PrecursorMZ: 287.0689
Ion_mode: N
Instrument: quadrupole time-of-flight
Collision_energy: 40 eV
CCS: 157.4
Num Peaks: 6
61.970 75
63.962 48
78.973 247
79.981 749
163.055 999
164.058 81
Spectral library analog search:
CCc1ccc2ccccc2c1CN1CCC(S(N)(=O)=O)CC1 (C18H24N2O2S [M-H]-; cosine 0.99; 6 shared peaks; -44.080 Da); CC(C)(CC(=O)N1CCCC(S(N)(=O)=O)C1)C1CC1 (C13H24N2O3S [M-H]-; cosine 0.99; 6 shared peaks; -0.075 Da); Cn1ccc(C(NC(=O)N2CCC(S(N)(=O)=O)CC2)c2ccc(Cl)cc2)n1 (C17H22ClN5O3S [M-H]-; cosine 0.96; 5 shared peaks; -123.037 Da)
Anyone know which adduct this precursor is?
[M-H]-
Monoisotopic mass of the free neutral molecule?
288.0755
Neutral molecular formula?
C9H15F3N2O3S
Label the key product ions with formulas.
163.055 C5H11N2O2S-; 79.981 H2NO2S-; 78.973 HNO2S-; 63.962 O2S-; 61.970 NOS-
Which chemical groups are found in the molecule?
amide; sulfonamide; piperidine; trifluoromethyl
Suggested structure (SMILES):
O=C(CCC(F)(F)F)N1CCCC(S(N)(=O)=O)C1
Proposed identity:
1-(4,4,4-trifluorobutanoyl)piperidine-3-sulfonamide
